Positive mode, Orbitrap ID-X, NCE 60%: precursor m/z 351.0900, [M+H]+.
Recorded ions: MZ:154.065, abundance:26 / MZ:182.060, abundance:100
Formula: C20H15ClN2O2
Smiles: Cc1cc(Cl)ccc1NC(=O)CN1C(=O)c2cccc3cccc1c23
